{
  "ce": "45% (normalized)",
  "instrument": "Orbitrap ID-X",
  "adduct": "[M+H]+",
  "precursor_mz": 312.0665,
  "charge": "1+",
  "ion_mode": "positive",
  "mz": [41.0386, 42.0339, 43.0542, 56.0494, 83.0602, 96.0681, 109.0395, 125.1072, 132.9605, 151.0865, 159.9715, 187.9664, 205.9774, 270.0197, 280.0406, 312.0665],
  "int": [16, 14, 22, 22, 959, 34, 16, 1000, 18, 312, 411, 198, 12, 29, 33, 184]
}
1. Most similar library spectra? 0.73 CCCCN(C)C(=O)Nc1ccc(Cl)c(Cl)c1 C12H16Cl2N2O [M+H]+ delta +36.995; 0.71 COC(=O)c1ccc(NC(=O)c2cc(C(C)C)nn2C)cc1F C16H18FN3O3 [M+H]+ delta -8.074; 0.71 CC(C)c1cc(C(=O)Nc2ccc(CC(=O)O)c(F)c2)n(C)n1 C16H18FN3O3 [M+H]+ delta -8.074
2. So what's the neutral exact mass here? 311.0592
3. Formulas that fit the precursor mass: C14H15Cl2N3O (0.0 ppm), C12H11ClFN5O2 (+2.2 ppm), C11H11FN5O3P (+2.8 ppm), C11H14N5O2PS (-4.4 ppm), C7H12Cl2FN9 (+5.0 ppm); 34 CHNOPSFCl formulas within 5 ppm
4. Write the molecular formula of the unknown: C14H15Cl2N3O
5. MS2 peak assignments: 159.9715 C6H4Cl2N+; 125.1072 C7H13N2+; 83.0602 C4H7N2+
6. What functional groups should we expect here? amide, benzene ring, pyrazole, aryl chloride
7. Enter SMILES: CCCc1cc(C(=O)Nc2cccc(Cl)c2Cl)n(C)n1
